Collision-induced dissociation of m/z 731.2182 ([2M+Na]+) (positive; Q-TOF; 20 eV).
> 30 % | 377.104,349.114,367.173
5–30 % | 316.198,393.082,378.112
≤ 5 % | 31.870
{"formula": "C17H20ClFN2O3", "precursor_ion": "C34H40Cl2F2N4NaO6+"}
